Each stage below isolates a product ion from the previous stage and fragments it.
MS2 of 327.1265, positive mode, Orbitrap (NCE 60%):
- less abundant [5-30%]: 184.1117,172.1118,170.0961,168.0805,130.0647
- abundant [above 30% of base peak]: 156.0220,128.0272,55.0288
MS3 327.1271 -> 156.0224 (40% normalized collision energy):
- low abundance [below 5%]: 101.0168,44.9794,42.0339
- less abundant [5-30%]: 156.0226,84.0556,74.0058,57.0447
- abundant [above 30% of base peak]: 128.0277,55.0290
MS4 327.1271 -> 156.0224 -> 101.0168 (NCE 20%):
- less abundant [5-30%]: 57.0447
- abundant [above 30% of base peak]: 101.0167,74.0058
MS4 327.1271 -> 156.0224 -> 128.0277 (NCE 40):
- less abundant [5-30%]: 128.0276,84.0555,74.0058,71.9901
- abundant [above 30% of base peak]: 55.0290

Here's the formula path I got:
C17H19N4OS+ -(C12H13N)-> C5H6N3OS+ -(C2HNO)-> C3H5N2S+
C17H19N4OS+ -(C12H13N)-> C5H6N3OS+ -(CO)-> C4H6N3S+
ADDUCT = [M+H]+
FORMULA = C17H18N4OS
SMILES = Cn1cnnc1SCC(=O)n1c2c(c3ccccc31)CCCC2
